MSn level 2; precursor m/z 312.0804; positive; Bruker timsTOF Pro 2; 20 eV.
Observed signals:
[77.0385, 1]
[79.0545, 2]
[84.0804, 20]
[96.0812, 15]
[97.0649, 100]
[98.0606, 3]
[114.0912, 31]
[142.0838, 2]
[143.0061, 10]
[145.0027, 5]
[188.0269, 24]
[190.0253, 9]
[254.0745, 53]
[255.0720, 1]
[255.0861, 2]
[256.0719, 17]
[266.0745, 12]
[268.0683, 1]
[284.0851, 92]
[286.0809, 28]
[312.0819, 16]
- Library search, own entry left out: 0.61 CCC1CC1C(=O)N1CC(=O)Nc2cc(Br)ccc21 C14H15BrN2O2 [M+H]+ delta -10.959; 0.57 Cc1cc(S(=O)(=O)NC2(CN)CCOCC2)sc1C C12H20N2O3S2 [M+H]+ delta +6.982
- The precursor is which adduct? [M+H-NH3]+
- What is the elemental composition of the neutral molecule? C15H18ClFN2O3
- Losses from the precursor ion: CO (carbon monoxide) to 284.0851
- Write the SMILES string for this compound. NC(=O)C1(CNC(=O)Cc2c(F)cccc2Cl)CCOCC1
